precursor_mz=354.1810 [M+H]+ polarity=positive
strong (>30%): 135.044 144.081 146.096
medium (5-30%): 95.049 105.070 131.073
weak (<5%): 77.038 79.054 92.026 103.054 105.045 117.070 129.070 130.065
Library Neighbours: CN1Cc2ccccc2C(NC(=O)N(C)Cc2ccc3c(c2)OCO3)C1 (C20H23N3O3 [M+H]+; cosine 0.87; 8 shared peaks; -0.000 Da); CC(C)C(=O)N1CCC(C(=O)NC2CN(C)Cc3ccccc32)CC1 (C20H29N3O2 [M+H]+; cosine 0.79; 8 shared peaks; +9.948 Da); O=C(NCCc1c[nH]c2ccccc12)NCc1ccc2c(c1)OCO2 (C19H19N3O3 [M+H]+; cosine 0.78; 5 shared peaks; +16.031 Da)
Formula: C20H23N3O3
Fragments: 146.096 C10H12N+, 144.081 C10H10N+, 135.044 C8H7O2+, 131.073 C9H9N+, 130.065 C9H8N+, 105.070 C8H9+, 95.049 C6H7O+
Groups: amide; methoxy; tertiary amine; benzene ring
Smiles: COc1ccccc1C(=O)NCC(=O)NC1CN(C)Cc2ccccc21
Instrument: Orbitrap ID-X
Collision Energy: NCE 60%
